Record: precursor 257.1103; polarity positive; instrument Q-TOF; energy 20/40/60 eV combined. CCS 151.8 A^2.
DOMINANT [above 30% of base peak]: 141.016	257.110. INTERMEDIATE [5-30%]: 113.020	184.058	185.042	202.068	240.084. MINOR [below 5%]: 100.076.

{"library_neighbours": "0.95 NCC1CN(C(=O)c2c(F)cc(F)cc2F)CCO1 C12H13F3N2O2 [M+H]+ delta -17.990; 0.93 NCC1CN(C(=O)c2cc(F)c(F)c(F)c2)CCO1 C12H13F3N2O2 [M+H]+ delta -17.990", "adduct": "[M+H]+", "candidate_formulas": "C13H18FO2P (+0.7 ppm), C12H14F2N2O2 (+2.7 ppm), C10H19F2O3P (-3.8 ppm), C6H17ClN6O3 (-8.0 ppm); 17 CHNOPSFCl formulas within 10 ppm", "formula": "C12H14F2N2O2", "groups": "amide, primary amine, benzene ring, morpholine, aryl fluoride", "smiles": "C1CN(C(=O)c2c(F)cccc2F)CC(CN)O1", "name": "1-[4-(2,6-difluorobenzoyl)morpholin-2-yl]methanamine"}
